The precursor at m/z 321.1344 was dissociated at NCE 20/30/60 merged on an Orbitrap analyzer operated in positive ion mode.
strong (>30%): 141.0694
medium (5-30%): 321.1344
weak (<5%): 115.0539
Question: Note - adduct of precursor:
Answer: [M+H]+
Question: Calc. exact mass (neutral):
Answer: 320.1273
Question: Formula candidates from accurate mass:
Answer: C18H16N4O2 (-0.6 ppm), C18H24OS2 (+0.8 ppm), C9H18FN8O2P (-1.0 ppm), C8H22F2N6OS2 (+2.1 ppm); 27 CHNOPSFCl formulas within 5 ppm
Question: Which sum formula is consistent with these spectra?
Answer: C18H16N4O2
Question: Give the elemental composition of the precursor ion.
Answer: C18H17N4O2+
Question: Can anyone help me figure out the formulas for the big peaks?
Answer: 141.0694 C11H9+
Question: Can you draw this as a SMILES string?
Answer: n1(Cc2cccc3ccccc23)cnc2c(cnn2CCO)c1=O
